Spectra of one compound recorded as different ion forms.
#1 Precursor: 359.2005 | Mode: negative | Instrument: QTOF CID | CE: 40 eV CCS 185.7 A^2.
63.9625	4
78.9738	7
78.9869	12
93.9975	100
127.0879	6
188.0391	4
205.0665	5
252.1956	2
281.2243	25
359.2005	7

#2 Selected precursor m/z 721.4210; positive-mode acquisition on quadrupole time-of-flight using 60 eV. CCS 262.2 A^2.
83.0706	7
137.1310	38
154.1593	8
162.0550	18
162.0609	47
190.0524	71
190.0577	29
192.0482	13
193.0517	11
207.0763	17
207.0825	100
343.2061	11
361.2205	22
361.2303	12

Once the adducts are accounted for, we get 360.2078 from 359.2005 as [M-H]-, 360.2069 from 721.4210 as [2M+H]+.
FORMULA	C17H32N2O4S
FRAGMENTS	from the [M-H]- precursor, 281.2243 C16H29N2O2-; 127.0879 C6H11N2O-; 93.9975 CH4NO2S-; 78.9869 CH3O2S-; 78.9738 HNO2S-
SMILES	CC1CC(C)(C)CC(CO)(NC(=O)C2CCN(S(C)(=O)=O)CC2)C1
